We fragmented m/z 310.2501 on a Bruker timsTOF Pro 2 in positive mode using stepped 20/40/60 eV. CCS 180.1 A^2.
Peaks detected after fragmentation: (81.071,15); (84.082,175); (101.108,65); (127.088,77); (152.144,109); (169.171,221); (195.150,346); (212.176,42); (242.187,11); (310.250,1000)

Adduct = [M+H]+
Formula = C17H31N3O2
Smiles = CC(C)=CCN1CCC(NC(=O)NC(C)(CO)C2CC2)CC1
